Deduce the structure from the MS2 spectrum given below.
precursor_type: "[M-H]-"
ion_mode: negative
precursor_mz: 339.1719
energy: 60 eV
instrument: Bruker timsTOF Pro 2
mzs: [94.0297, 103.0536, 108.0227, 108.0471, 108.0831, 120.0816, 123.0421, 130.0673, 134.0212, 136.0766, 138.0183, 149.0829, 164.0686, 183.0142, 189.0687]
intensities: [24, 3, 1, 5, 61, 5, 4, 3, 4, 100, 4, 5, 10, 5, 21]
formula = C20H24N2O3
smiles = c1c(C(=O)N2CCOC(Cc3ccccc3)C2)cc(C(C)C)nc1O
name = 4-(2-benzylmorpholine-4-carbonyl)-6-(propan-2-yl)pyridin-2-ol
